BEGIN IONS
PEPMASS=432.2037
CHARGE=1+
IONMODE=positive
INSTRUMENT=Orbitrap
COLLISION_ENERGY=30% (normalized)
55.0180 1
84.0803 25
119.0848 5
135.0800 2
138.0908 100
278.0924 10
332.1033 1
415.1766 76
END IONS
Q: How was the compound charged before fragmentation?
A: [M+H]+
Q: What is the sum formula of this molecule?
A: C24H25N5O3
Q: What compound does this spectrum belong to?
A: Btk inhibitor 2
Q: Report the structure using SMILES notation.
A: C=CC(=O)N1CCCC(n2nc(-c3ccc(Oc4ccccc4)cc3)c(C(N)=O)c2N)C1
